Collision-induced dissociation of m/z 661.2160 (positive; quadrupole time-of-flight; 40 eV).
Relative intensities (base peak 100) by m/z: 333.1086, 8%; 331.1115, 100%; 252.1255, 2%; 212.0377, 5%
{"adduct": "[2M+H]+", "formula": "C17H18N2O3S", "smiles": "CS(=O)(=O)Nc1cc(C(=O)N2CCc3ccccc32)ccc1C"}
